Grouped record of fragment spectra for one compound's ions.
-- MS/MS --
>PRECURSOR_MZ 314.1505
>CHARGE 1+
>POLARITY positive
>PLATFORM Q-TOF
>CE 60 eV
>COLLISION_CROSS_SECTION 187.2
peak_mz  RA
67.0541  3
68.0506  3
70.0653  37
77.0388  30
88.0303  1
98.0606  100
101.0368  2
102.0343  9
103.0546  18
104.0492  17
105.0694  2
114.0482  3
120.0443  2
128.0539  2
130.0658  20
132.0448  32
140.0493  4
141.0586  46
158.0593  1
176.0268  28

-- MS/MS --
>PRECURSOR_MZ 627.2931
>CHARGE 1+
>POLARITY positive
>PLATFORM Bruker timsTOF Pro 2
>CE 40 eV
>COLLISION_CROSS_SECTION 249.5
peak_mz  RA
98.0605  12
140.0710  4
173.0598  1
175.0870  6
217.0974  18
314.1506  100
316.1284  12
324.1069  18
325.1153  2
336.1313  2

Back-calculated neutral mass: 313.1432 from 314.1505 as [M+H]+, 313.1429 from 627.2931 as [2M+H]+.
1. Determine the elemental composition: C17H19N3O3
2. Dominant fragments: from the [M+H]+ precursor, 141.0586 C10H7N+; 132.0448 C8H6NO+; 98.0606 C5H8NO+; 77.0388 C6H5+; 70.0653 C4H8N+
3. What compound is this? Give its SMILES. N#Cc1ccc(OC2CN(C(=O)CC3CCCC(=O)N3)C2)cc1
